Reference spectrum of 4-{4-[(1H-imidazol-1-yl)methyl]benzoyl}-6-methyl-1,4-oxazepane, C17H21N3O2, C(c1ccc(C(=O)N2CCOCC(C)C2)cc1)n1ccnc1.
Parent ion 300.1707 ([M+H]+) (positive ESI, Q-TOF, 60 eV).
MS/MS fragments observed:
m/z 65.039 2 [C5H5+]; 77.039 5 [C6H5+]; 79.055 3 [C6H7+]; 89.039 8 [C7H5+]; 90.047 23 [C7H6+]; 91.055 100 [C7H7+]; 103.055 5 [C8H7+]; 105.070 6; 107.050 2 [C7H7O+]; 115.055 3; 118.042 9; 132.082 3 [C9H10N+]
